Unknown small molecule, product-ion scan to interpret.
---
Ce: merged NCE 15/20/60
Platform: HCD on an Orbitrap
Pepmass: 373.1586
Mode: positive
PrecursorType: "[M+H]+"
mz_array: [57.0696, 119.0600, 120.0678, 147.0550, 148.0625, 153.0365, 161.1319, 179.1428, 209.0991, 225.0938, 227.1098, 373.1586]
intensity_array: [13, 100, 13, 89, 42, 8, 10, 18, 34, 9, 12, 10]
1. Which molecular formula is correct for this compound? C20H24N2O3S
2. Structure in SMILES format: Cc1cc(C(C)(C)C)cc(C)c1S(=O)(=O)N1CC(=O)Nc2ccccc21
3. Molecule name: 4-(4-tert-butyl-2,6-dimethylphenyl)sulfonyl-1,3-dihydroquinoxalin-2-one
